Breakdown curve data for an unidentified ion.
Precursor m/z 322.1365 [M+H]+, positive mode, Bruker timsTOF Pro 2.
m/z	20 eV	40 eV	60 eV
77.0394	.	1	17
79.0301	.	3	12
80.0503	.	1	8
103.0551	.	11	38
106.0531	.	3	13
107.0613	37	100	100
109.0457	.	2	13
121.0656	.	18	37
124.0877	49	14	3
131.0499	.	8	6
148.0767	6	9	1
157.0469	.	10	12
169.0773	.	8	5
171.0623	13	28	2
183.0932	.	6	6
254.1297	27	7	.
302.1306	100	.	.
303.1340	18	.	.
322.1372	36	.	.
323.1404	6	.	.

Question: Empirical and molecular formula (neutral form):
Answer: C16H17F2N3O2
Question: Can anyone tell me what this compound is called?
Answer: 3-[3-(difluoromethoxy)phenyl]-N-[1-(pyrazin-2-yl)ethyl]propanamide
Question: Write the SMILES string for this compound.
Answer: CC(NC(=O)CCc1cccc(OC(F)F)c1)c1cnccn1
